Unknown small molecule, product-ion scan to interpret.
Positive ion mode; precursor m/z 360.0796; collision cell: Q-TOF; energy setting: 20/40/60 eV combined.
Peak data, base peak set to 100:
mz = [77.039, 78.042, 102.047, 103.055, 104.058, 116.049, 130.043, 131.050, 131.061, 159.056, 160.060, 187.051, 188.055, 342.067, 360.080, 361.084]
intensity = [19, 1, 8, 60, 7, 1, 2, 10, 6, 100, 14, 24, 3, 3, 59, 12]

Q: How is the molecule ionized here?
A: [M+H]+
Q: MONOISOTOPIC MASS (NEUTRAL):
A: 359.0718
Q: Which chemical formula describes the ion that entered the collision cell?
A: C17H12F2N3O4+
Q: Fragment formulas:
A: 187.051 C10H7N2O2+; 77.039 C6H5+
Q: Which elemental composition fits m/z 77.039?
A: C6H5+
Q: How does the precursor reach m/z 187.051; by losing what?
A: C7H5F2NO2
Q: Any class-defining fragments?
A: 77.039 = phenyl
Q: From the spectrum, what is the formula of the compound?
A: C17H11F2N3O4
Q: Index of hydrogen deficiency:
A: 13
Q: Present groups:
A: amide; benzene ring
Q: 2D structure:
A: O=C(Cc1n[nH]c(=O)c2ccccc12)Nc1ccc2c(c1)OC(F)(F)O2
